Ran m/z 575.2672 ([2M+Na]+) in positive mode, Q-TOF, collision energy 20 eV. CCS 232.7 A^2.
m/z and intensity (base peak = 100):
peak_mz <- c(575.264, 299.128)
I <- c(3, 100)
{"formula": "C14H17FN4O"}
